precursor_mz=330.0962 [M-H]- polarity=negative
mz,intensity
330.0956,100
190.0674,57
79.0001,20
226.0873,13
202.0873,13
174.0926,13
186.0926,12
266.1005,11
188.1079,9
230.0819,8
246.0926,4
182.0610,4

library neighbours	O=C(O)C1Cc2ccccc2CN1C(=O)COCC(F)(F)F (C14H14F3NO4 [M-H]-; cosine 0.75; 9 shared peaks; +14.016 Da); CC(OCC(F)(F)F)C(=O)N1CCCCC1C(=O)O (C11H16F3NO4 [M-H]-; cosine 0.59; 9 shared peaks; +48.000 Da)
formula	C15H16F3NO4
fragments	246.0926 C14H13FNO2-, 230.0819 C13H12NO3-, 226.0873 C14H12NO2-, 202.0873 C12H12NO2-, 188.1079 C12H14NO-, 186.0926 C12H12NO-, 174.0926 C11H12NO-, 79.0001 C2HF2O-
rdbe	7
smiles	CC(OCC(F)(F)F)C(=O)N1Cc2ccccc2CC1C(=O)O
instrument	Bruker timsTOF Pro 2
collision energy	20 eV
ccs	172.7
